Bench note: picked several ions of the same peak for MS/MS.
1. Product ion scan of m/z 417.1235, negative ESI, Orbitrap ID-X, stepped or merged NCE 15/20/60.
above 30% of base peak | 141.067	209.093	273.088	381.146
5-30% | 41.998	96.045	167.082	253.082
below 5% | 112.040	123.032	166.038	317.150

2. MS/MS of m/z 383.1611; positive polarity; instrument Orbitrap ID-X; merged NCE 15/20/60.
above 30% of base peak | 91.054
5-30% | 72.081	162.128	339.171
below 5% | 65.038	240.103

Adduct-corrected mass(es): 382.1541 from 417.1235 as [M+Cl]-; 382.1538 from 383.1611 as [M+H]+.
Q: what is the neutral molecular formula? C18H23FN2O6
Peak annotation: from the [M+Cl]- precursor, 381.146 C18H22FN2O6-; 273.088 C14H13N2O4-; 209.093 C10H13N2O3-; 141.067 C6H9N2O2-; 41.998 CNO-
What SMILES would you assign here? CC(C)C(NC(=O)OCc1ccccc1)C(=O)NC(CC(=O)O)C(=O)CF
